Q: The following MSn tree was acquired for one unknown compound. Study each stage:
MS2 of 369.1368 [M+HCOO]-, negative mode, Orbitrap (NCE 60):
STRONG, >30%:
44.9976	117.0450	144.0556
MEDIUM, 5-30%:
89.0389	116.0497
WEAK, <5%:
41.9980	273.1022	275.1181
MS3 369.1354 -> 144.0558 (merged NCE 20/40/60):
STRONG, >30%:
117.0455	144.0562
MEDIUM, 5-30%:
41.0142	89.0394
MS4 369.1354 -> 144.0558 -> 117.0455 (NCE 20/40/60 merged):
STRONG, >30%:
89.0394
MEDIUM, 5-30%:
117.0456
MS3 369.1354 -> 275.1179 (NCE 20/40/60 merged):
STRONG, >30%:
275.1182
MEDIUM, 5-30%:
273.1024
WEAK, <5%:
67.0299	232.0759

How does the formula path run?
C19H18FN4O3- -(C11H12FNO3)-> C8H6N3- -(CHN)-> C7H5N2-
What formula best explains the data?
C18H17FN4O
Suggested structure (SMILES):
Cc1cccc(C(=O)NCCn2cc(-c3ccccc3)nn2)c1F
